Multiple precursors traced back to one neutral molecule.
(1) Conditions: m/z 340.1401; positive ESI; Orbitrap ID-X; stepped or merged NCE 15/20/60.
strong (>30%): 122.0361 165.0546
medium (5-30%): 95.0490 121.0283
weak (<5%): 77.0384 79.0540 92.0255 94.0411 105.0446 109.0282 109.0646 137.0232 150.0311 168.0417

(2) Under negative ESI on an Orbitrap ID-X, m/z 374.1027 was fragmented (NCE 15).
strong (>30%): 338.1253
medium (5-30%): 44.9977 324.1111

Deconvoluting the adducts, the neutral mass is 339.1328 from 340.1401 as [M+H]+, 339.1333 from 374.1027 as [M+Cl]-.
Question: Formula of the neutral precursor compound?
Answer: C17H17N5O3
Question: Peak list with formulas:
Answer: from the [M+H]+ precursor, 165.0546 C9H9O3+, 150.0311 C8H6O3+, 122.0361 C7H6O2+, 121.0283 C7H5O2+, 95.0490 C6H7O+
Question: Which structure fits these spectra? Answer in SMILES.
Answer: COc1c(OC)cccc1C(=O)Nc1ccc(C)c(-n2cnnn2)c1
